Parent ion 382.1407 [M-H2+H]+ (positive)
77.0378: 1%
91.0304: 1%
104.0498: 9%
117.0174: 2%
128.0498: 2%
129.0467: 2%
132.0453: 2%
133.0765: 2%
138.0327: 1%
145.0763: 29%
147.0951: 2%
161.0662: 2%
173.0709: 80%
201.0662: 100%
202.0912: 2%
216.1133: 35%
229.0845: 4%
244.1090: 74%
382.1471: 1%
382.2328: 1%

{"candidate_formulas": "C17H22FN3O6 (-0.5 ppm), C20H21N3O5 (+2.5 ppm), C11H24F3N3O8 (-6.5 ppm), C15H25Cl2F2N5 (+9.3 ppm); 97 CHNOPSFCl formulas within 10 ppm", "formula": "C20H21N3O5", "fragments": "244.1090 C13H14N3O2+; 201.0662 C11H9N2O2+; 173.0709 C10H9N2O+", "groups": "amide, lactam, aniline nitrogen, benzene ring", "smiles": "CC1C(=O)Nc2cc(C(=O)NCCOc3ccc4c(c3)OCO4)ccc2N1C", "instrument": "Bruker timsTOF Pro 2", "collision_energy": "20/40/60 eV combined", "ccs": "197.1"}
